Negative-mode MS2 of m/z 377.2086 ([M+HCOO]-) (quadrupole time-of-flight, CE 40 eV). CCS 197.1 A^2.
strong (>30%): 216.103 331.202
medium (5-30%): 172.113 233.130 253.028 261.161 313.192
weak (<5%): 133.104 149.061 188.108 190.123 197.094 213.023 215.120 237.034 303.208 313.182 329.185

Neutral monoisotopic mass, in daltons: 332.2100. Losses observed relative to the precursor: CH2O2 (formic acid from the adduct) to 331.202. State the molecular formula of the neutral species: C19H28N2O3. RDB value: 7. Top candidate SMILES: CC1C(O)CCCN1C(=O)CNC(=O)c1ccc(C(C)(C)C)cc1. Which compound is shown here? 4-tert-butyl-N-[2-(3-hydroxy-2-methylpiperidin-1-yl)-2-oxoethyl]benzamide.
